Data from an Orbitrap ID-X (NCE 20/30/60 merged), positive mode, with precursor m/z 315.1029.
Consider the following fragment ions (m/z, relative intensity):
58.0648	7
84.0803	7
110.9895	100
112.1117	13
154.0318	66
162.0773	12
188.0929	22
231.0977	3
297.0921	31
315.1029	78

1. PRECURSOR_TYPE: [M+H]+
2. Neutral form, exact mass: 314.0953
3. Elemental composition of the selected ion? C15H21Cl2N2O+
4. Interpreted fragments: 297.0921 C15H19Cl2N2+; 112.1117 C7H14N+; 58.0648 C3H8N+
5. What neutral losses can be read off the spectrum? H2O (water) to 297.0921
6. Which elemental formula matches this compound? C15H20Cl2N2O
7. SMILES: N(CC1CCCN1CC)C(=O)Cc1c(Cl)cccc1Cl
